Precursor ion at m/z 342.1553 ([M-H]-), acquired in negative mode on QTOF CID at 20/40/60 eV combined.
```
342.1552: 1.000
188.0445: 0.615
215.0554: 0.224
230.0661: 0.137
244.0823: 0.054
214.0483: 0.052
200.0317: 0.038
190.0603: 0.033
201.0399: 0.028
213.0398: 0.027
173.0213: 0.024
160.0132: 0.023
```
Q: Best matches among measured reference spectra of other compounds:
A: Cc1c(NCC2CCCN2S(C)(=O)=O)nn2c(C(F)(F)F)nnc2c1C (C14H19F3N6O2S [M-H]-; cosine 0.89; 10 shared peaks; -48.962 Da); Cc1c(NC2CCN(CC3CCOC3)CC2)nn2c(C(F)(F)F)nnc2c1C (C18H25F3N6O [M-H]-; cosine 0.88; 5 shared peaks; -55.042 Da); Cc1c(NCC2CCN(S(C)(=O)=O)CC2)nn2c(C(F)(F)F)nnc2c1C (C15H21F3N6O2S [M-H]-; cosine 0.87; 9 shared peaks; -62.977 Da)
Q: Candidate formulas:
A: C15H20F3N5O (+1.7 ppm), C13H26FNO8 (-4.9 ppm), C14H24F3NO5 (+5.6 ppm); 41 CHNOPSFCl formulas within 10 ppm
Q: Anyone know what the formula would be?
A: C15H20F3N5O
Q: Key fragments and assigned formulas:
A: 244.0823 C9H9F3N5-, 230.0661 C8H7F3N5-, 215.0554 C8H6F3N4-
Q: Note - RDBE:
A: 7
Q: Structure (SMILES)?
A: Cc1c(NCC2(O)CCCCC2)nn2c(C(F)(F)F)nnc2c1C
